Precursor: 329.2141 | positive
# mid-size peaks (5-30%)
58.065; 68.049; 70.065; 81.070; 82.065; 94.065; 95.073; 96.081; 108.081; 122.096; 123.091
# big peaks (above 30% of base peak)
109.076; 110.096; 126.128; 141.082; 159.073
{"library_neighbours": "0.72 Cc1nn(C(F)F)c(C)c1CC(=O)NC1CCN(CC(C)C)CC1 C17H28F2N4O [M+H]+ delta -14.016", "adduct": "[M+H]+", "neutral_mass": "328.2075", "formula": "C16H26F2N4O", "smiles": "Cc1nn(C(F)F)c(C)c1CC(=O)NCCC1CCN(C)CC1", "instrument": "Orbitrap ID-X", "collision_energy": "NCE 60"}
